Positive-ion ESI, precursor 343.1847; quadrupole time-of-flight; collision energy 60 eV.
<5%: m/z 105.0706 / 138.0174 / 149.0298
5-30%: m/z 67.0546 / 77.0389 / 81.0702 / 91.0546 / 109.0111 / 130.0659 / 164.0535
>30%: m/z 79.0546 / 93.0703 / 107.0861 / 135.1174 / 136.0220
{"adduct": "[M+H]+", "formula": "C20H26N2OS", "fragments": "136.0220 C7H6NS+, 135.1174 C10H15+, 107.0861 C8H11+, 93.0703 C7H9+, 79.0546 C6H7+", "groups": "amide; aniline nitrogen; thioether; benzene ring", "smiles": "O=C(CN1CCSc2ccccc21)NC12CC3CC(CC(C3)C1)C2"}
